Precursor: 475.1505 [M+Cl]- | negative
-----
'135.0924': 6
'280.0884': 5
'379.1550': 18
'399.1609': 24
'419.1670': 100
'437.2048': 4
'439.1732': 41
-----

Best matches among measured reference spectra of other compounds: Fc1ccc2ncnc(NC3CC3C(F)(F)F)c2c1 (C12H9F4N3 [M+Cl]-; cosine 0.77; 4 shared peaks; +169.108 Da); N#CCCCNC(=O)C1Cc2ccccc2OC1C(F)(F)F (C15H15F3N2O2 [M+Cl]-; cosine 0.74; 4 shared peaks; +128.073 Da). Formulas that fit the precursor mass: C17H29FN2O10 (+1.1 ppm), C21H32N2O4S2 (+1.7 ppm), C24H23F3N4O (-2.9 ppm); 92 CHNOPSFCl formulas within 5 ppm. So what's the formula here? C24H23F3N4O. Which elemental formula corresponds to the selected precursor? C24H23ClF3N4O-. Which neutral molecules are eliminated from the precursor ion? ClH (hydrogen chloride) to 439.1732. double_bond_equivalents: 14. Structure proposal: C(=O)(Nc1ccc(C(C)C)nc1)c1c(-c2cc(F)ccc2F)ccnc1N1CCC(F)C1. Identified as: Nav1.1 activator 1. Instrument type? Orbitrap ID-X. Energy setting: NCE 15/20/60 merged.
